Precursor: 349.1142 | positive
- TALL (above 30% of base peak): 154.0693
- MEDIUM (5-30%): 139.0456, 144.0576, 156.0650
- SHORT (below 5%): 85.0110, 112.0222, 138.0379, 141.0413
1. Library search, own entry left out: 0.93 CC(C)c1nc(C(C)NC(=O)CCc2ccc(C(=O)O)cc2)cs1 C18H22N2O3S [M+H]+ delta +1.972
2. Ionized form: [M+H]+
3. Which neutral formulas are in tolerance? C18H21ClN2OS (+1.8 ppm), C16H23ClFO3P (+3.4 ppm), C16H17FN4O2S (+3.7 ppm); 98 CHNOPSFCl formulas within 10 ppm
4. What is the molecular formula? C18H21ClN2OS
5. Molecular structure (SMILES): CC(C)c1nc(C(C)NC(=O)C2CC2c2cccc(Cl)c2)cs1
6. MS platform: Bruker timsTOF Pro 2
7. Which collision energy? 40 eV
8. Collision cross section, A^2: 189.1
